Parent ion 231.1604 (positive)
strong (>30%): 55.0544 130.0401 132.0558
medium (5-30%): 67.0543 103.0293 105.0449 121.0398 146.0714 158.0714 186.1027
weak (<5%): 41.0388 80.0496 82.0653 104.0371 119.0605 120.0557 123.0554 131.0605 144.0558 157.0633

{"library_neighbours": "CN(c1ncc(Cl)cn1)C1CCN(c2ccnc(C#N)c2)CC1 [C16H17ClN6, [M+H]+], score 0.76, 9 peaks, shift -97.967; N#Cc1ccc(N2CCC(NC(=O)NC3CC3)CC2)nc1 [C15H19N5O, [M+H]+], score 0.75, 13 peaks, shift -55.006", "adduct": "[M+H]+", "candidate_formulas": "C13H18N4 (-0.1 ppm)", "formula": "C13H18N4", "rdbe": "7", "name": "5-[4-(2-aminoethyl)piperidin-1-yl]pyridine-2-carbonitrile", "smiles": "N#Cc1ccc(N2CCC(CCN)CC2)cn1", "instrument": "Orbitrap ID-X", "collision_energy": "NCE 60%"}
